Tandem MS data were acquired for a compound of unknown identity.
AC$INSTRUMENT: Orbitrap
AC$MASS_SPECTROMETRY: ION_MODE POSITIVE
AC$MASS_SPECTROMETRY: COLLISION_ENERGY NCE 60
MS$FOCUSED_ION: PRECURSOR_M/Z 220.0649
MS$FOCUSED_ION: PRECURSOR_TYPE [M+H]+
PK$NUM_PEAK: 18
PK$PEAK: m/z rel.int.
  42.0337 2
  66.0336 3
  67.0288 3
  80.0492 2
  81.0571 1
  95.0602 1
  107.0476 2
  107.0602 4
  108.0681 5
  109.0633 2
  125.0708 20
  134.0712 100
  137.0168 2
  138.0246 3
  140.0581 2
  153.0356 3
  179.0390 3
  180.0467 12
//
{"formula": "C9H9N5S", "smiles": "Cc1cc(C)n2nc(SCC#N)nc2n1"}
